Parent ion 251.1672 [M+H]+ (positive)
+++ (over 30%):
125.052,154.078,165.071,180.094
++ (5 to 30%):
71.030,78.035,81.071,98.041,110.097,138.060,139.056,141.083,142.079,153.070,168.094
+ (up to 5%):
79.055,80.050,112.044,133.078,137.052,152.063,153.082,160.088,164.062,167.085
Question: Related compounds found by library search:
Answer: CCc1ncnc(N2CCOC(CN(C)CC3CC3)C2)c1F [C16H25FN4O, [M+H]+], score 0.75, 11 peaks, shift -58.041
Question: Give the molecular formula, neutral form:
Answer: C13H19FN4
Question: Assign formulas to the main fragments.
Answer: 180.094 C9H11FN3+; 154.078 C7H9FN3+; 125.052 C6H6FN2+
Question: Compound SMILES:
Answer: CCc1ncnc(N2CC(NC3CCC3)C2)c1F
Question: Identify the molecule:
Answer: N-cyclobutyl-1-(6-ethyl-5-fluoropyrimidin-4-yl)azetidin-3-amine
Question: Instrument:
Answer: Bruker timsTOF Pro 2
Question: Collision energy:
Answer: 40 eV
Question: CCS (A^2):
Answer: 161.3
